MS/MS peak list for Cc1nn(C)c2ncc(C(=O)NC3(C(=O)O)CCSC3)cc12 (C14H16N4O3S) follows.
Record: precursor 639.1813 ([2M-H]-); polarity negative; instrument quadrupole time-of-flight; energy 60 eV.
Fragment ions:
major (30-100%): 229.110
moderate (5-30%): 188.083 146.072
